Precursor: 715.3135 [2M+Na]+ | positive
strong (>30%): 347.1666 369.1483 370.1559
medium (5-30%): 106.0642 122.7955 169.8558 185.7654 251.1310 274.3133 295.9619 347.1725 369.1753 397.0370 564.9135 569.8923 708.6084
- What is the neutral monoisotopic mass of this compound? 346.1605
- Assigned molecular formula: C18H20F2N4O
- Determine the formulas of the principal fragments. 106.0642 C7H8N+
- Substructure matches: amide; benzene ring; piperidine
- Common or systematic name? 3-(5-cyclopropyl-1H-1,2,4-triazol-3-yl)-1-[3-(difluoromethyl)benzoyl]piperidine
- Output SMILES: O=C(c1cccc(C(F)F)c1)N1CCCC(c2n[nH]c(C3CC3)n2)C1
- Which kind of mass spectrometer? Bruker timsTOF Pro 2
- Collision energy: 40 eV
- CCS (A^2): 248.8
